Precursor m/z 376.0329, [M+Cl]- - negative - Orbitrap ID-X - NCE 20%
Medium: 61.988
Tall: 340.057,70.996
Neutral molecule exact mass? 341.0634
Formula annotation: C17H12FN3O2S
Fragment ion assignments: 340.057 C17H11FN3O2S-
In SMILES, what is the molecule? n1nsc(C(=O)Nc2ccc(C(=O)c3ccc(F)cc3)cc2)c1C
Name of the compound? N-[4-(4-fluorobenzoyl)phenyl]-4-methyl-1,2,3-thiadiazole-5-carboxamide
